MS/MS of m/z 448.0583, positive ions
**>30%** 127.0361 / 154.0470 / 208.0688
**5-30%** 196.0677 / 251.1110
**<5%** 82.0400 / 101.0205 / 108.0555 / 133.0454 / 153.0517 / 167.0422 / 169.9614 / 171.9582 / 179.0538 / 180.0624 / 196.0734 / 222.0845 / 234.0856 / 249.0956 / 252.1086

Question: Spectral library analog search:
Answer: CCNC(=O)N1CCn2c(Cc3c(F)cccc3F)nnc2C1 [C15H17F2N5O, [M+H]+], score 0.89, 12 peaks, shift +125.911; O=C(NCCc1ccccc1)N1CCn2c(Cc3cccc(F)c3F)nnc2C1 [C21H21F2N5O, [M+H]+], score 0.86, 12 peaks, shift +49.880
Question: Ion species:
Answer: [M+H]+
Question: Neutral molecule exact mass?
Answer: 447.0506
Question: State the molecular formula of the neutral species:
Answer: C19H16BrF2N5O
Question: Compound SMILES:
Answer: O=C(Nc1ccc(Br)cc1)N1CCn2c(Cc3cccc(F)c3F)nnc2C1
Question: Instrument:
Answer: Bruker timsTOF Pro 2
Question: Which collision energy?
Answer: 60 eV
Question: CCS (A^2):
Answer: 198.3
